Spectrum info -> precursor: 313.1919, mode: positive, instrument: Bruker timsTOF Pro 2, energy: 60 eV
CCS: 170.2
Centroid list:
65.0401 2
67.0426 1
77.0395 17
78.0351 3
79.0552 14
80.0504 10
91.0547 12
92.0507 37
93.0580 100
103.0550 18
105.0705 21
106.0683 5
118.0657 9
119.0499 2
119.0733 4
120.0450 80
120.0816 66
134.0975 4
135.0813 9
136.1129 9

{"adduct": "[M+H-H2O]+", "formula": "C19H26N2O3", "groups": "amide; alcohol; benzene ring; pyrrolidine", "smiles": "c1ccc(C2(NC(=O)C3CC(O)CN3C(C)=O)CCCC2)cc1C"}
